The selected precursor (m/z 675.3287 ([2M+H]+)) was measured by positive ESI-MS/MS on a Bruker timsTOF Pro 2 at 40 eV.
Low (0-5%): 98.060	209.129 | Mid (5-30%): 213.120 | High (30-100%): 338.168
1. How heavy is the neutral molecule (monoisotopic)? 337.1602
2. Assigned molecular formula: C17H21F2N3O2
3. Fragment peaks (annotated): 213.120 C11H15F2N2+, 98.060 C5H8NO+
4. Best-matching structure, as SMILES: O=C1CCCC(C(=O)N2CCCN(c3cccc(F)c3F)CC2)N1
